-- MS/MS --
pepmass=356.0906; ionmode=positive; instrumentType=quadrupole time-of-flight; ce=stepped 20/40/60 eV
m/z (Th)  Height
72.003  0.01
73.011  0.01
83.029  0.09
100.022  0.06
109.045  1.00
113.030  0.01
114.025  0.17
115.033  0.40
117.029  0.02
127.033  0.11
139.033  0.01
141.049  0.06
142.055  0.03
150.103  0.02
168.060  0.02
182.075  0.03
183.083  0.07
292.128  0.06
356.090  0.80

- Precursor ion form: [M+H]+
- Neutral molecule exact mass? 355.0824
- Formula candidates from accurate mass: C17H13F4NO3 (+0.5 ppm), C15H18FN3O2S2 (+2.5 ppm), C12H14ClF4N5O (+2.9 ppm), C15H13N7O2S (-5.1 ppm), C10H16F3N7S2 (-7.7 ppm); 107 CHNOPSFCl formulas within 10 ppm
- Identify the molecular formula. C15H18FN3O2S2
- State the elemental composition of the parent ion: C15H19FN3O2S2+
- Product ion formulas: 141.049 C6H9N2S+, 127.033 C5H7N2S+, 115.033 C4H7N2S+, 114.025 C4H6N2S+, 109.045 C7H6F+
- Name: 1-[(3-fluorophenyl)methanesulfonyl]-4-(4-methyl-1,3-thiazol-2-yl)piperazine
- Best-matching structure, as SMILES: Cc1csc(N2CCN(S(=O)(=O)Cc3cccc(F)c3)CC2)n1
